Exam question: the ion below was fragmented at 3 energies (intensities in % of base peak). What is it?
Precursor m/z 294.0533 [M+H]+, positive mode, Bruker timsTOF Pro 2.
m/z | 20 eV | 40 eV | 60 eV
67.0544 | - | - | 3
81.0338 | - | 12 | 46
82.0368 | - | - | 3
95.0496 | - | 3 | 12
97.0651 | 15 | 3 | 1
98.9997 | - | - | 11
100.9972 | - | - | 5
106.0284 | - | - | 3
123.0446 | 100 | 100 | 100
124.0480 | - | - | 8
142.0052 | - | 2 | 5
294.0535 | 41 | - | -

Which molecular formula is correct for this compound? C14H12ClNO4. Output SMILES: Cc1cc(C(=O)Nc2ccc(C(=O)O)c(Cl)c2)c(C)o1.
